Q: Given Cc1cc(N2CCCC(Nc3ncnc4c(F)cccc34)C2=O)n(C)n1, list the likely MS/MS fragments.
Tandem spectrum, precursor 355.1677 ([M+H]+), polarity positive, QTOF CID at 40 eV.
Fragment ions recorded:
122.0721 (0.029)
164.0628 (0.107)
164.1190 (1.000)
189.0837 (0.055)
199.0674 (0.061)
216.0942 (0.132)
